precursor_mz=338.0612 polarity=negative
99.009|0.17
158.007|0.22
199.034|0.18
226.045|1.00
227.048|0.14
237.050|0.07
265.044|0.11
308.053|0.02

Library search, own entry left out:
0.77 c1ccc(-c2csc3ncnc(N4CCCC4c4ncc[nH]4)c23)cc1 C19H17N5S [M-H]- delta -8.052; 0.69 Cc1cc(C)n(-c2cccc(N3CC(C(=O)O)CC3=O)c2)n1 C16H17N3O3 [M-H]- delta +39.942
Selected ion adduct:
[M-H]-
What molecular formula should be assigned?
C17H13N3O3S
Q: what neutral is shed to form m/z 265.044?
C2H3NO2
Assigned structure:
O=C1CC(C(=O)Nc2ccc(-c3nc4ccccc4s3)cn2)CO1
MS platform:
Bruker timsTOF Pro 2
Collision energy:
40 eV
CCS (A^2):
183.8
